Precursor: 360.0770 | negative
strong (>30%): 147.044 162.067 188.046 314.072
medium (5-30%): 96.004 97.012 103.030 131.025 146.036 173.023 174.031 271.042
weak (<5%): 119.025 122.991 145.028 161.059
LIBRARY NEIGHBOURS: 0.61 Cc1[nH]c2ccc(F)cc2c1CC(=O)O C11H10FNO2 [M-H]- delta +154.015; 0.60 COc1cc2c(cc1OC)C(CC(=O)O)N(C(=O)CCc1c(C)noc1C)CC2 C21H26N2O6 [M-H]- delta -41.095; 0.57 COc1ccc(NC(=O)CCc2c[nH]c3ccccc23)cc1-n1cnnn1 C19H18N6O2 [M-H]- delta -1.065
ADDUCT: [M+HCOO]-
NEUTRAL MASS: 315.0790
CANDIDATE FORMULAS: C14H13N5O2S (-0.6 ppm), C9H13F4N5OS (+3.5 ppm), C16H14ClN3O2 (+4.3 ppm), C11H20ClFNO4P (-4.6 ppm); 27 CHNOPSFCl formulas within 5 ppm
FORMULA: C14H13N5O2S
SMILES: COc1cc(NC(=O)Cc2cccs2)cc(-n2cnnn2)c1
INSTRUMENT: Orbitrap ID-X, MSn scans merged into one pseudo-MS2
COLLISION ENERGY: merged NCE 15/20/40/60
